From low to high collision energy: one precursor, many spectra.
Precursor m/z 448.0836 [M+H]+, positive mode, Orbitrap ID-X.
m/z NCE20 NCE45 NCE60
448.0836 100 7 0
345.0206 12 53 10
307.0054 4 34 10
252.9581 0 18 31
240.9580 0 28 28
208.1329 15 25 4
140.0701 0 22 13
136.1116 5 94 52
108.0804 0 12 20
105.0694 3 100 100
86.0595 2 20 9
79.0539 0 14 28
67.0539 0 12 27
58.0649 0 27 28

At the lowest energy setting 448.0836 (C18H22BrF3N3O2+) is the base peak; at the highest, 105.0694 (C8H9+) is.
Can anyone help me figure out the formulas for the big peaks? 345.0206 C14H13BrF3N2+; 307.0054 C11H11BrF3N2+; 252.9581 C7H5BrF3N2+; 240.9580 C6H5BrF3N2+; 208.1329 C12H18NO2+; 140.0701 C7H10NO2+; 136.1116 C9H14N+; 108.0804 C7H10N+. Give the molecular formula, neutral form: C18H21BrF3N3O2. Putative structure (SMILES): CC1OC2(CC3CCC(C2)N3c2ncc(C(F)(F)F)cc2Br)CN(C)C1=O.
